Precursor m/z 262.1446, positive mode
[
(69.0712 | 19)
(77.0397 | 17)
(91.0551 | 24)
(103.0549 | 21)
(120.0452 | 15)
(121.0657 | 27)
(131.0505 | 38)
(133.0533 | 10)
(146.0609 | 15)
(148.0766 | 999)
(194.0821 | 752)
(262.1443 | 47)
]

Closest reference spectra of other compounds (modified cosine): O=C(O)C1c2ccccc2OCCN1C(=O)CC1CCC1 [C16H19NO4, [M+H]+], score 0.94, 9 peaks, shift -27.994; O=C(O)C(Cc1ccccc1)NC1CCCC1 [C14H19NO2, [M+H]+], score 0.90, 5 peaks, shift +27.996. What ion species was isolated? [M+H]+. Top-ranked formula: C15H19NO3. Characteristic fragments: 91.0551 = benzyl/tropylium. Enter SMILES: CC(C)=CCN1CCOc2ccccc2C1C(=O)O. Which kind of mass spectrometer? Bruker timsTOF Pro 2. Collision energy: 20/40/60 eV combined. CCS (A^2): 158.2.
